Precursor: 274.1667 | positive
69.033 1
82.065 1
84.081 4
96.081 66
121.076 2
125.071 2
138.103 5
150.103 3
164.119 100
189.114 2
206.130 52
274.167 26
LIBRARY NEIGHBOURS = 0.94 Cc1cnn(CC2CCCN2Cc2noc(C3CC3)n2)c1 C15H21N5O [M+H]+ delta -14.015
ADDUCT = [M+H]+
CANDIDATE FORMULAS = C6H21ClFN9 (+0.6 ppm), C14H19N5O (+1.7 ppm), C11H20FN5O2 (-2.5 ppm), C13H24ClN3O (-5.0 ppm), C9H19F4N5 (+6.5 ppm); 9 CHNOPSFCl formulas within 10 ppm
FORMULA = C14H19N5O
SMILES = c1cnn(CC2CCCN2Cc2noc(C3CC3)n2)c1
INSTRUMENT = Bruker timsTOF Pro 2
COLLISION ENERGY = 20 eV
CCS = 162.3
